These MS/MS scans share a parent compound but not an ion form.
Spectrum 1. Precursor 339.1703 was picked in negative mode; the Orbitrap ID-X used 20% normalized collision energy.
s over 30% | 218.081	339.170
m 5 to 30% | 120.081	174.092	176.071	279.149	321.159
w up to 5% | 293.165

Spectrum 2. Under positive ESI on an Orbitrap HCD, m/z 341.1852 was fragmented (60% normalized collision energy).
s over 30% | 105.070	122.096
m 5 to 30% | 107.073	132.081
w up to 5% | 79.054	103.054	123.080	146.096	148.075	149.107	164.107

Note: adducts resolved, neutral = 340.1776 from 339.1703 as [M-H]-; 340.1779 from 341.1852 as [M+H]+.
Q: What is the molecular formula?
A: C20H24N2O3
Q: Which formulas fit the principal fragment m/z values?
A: from the [M-H]- precursor, 321.159 C20H21N2O2-, 279.149 C18H19N2O-, 218.081 C12H12NO3-, 174.092 C11H12NO-, 120.081 C8H10N-
Q: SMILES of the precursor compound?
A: Cc1ccc(C)c(NC(=O)CC(NCCc2ccccc2)C(=O)O)c1
